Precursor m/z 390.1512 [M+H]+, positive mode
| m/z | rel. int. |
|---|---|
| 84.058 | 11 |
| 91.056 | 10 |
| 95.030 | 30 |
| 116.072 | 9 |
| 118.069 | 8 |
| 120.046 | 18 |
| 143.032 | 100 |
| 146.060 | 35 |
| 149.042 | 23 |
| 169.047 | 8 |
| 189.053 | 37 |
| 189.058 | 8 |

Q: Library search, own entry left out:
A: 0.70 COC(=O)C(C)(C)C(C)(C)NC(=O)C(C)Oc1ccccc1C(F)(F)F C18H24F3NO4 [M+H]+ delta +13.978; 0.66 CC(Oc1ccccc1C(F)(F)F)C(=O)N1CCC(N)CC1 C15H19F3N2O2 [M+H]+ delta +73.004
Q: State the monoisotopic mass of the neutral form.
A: 389.1450
Q: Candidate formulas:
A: C18H22F3NO5 (-2.8 ppm), C18H29Cl2N3S (-5.1 ppm), C11H20ClF4N9 (-7.0 ppm), C18H25F2NO4S (-8.5 ppm); 108 CHNOPSFCl formulas within 10 ppm
Q: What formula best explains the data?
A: C18H22F3NO5
Q: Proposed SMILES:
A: CC(Oc1ccccc1C(F)(F)F)C(=O)N(CCC(=O)O)C1CCOCC1
Q: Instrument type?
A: Bruker timsTOF Pro 2
Q: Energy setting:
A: 60 eV
Q: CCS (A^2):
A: 181.8
